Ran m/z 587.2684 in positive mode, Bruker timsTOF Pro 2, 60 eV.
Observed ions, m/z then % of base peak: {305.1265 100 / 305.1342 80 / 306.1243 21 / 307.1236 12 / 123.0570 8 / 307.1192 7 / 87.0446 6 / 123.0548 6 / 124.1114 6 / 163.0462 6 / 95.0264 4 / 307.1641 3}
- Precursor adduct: [2M+Na]+
- Mass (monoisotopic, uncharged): 282.1402
- What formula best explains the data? C14H22N2O2S
- Fragment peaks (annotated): 123.0548 C6H7N2O+
- What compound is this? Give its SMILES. CC(CNC(=O)NCC1CCC(O)C1)c1ccsc1
